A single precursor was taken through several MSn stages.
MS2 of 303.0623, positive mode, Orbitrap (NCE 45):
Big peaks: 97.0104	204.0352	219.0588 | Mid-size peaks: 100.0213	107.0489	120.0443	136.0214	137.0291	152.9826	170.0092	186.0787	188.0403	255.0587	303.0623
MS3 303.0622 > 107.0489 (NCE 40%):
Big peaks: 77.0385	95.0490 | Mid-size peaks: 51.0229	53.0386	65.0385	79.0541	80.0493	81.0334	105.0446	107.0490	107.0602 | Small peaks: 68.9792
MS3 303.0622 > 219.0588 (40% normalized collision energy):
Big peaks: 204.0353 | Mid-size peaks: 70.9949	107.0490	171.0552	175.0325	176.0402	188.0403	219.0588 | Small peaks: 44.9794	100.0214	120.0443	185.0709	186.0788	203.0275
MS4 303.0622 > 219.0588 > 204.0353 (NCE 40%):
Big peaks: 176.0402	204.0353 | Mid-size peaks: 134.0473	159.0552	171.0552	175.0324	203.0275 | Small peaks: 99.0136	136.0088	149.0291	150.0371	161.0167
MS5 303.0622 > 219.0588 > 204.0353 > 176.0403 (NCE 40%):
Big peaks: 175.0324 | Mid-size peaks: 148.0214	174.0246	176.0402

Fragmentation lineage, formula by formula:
C15H15N2OS2+ -(C8H8N2S2)-> C7H7O+
C15H15N2OS2+ -(C4H4S)-> C11H11N2OS+ -(CH3)-> C10H8N2OS+ -(CO)-> C9H8N2S+
How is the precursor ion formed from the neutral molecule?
[M+H]+
Composition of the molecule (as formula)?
C15H14N2OS2
Give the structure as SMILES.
COc1ccccc1Nc1nc(Cc2ccsc2)cs1
